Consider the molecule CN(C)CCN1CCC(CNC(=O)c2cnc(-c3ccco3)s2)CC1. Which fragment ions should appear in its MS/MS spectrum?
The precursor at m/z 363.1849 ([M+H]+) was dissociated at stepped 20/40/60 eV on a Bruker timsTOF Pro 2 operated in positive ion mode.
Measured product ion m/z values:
| m/z | rel. int. | ion |
|---|---|---|
| 72.081 | 7 | C4H10N+ |
| 124.113 | 5 | C8H14N+ |
| 150.001 | 42 | C7H4NOS+ |
| 167.118 | 2 | C9H15N2O+ |
| 177.997 | 57 | C8H4NO2S+ |
| 275.086 | 3 | C14H15N2O2S+ |
| 318.128 | 100 | C16H20N3O2S+ |
| 363.185 | 70 | C18H27N4O2S+ |
CCS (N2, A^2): 189.8
